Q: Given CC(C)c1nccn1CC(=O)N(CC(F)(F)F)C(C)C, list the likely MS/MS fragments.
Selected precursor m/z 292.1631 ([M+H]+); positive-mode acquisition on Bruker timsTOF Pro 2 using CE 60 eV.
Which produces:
# 5-30%
69.045 [C3H5N2+]	81.045 [C4H5N2+]	92.031	107.061 [C6H7N2+]	112.037 [C3H5F3N+]	123.092 [C7H11N2+]	140.032 [C4H5F3NO+]	234.085 [C9H11F3N3O+]
# above 30% of base peak
95.061 [C5H7N2+]	96.069 [C5H8N2+]	109.077 [C6H9N2+]	111.092 [C6H11N2+]
CCS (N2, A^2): 161.7
